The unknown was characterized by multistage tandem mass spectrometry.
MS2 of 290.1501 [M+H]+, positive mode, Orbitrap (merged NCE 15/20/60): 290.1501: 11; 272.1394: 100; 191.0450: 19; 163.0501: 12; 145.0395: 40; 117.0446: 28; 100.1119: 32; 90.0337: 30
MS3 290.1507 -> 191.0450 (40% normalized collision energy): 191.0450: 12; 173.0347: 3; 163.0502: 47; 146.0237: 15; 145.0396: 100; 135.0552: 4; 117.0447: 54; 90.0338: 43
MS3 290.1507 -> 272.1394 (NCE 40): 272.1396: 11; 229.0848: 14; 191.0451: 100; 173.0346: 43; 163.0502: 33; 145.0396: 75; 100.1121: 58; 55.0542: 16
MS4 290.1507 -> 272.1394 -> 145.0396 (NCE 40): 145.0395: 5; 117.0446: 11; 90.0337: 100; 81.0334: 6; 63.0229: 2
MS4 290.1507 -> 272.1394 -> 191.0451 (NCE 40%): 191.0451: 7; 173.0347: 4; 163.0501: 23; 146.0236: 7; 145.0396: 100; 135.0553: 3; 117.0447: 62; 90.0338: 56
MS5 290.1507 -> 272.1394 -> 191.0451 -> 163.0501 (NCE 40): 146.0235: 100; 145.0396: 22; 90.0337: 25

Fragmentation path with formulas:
C15H20N3O3+ -(H2O)-> C15H18N3O2+ -(C7H13NO)-> C8H5N2O+
Formula	C15H19N3O3
Smiles	c1cccc2c(C(=O)N(CC)CC(C)(C)O)n[nH]c(=O)c12
